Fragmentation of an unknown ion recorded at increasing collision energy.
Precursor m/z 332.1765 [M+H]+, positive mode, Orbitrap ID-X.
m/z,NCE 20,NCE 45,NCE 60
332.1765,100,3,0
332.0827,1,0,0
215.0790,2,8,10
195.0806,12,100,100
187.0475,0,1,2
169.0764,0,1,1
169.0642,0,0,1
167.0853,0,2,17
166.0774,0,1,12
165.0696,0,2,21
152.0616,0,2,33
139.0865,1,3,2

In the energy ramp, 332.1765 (C21H22N3O+) starts as the base peak and 195.0806 (C14H11O+) ends as it.
{"fragments": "195.0806 C14H11O+; 167.0853 C13H11+; 166.0774 C13H10+; 165.0696 C13H9+", "formula": "C21H21N3O", "smiles": "Cn1nc2c(c1NC(=O)c1ccc(Cc3ccccc3)cc1)CCC2"}
